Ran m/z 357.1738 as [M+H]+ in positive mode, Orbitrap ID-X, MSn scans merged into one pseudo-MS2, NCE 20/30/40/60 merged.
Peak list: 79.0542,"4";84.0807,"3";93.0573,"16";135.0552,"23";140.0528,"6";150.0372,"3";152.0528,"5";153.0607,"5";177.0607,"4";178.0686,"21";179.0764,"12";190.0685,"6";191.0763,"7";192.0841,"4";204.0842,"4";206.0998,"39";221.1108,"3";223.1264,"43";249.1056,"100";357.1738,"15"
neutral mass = 356.1671
candidate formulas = C18H26ClFN2O2 (-0.5 ppm), C19H24N4OS (-1.6 ppm), C11H23ClF2N8O (+3.9 ppm); 28 CHNOPSFCl formulas within 5 ppm
formula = C19H24N4OS
fragments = 249.1056 C13H17N2OS+; 223.1264 C12H19N2S+; 206.0998 C12H16NS+
smiles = O=C(NCc1ccncc1)N1CCC(c2nc3c(s2)CCCC3)CC1
